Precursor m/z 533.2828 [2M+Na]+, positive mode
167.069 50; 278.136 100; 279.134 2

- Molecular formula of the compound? C13H21NO4
- Deduce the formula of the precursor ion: C26H42N2NaO8+
- Deduced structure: CC(OCC1CC1)C(=O)N1CCCCC1C(=O)O
- MS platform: Bruker timsTOF Pro 2
- Collision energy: 20/40/60 eV combined
- CCS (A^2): 221.7
